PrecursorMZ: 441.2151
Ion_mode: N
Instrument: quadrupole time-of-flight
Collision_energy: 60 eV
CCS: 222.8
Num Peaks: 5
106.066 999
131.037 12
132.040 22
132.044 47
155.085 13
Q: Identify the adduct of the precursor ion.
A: [M+HCOO]-
Q: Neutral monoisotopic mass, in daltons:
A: 396.2161
Q: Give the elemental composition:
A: C22H28N4O3
Q: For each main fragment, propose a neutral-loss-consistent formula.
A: 132.044 C8H6NO-; 106.066 C7H8N-
Q: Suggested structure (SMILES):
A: N1(C(=O)Cc2cnccc2C)CCC(O)(CNC(=O)Cc2cnccc2C)CC1
